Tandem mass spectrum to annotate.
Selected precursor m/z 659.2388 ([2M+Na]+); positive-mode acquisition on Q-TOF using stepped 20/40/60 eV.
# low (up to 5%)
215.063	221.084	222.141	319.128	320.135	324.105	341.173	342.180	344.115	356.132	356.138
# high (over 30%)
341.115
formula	C13H22N2O5S
groups	carboxylic acid; amide; sulfonamide; piperidine
smiles	CCN(C1CCN(C(=O)C2CC2C(=O)O)CC1)S(C)(=O)=O
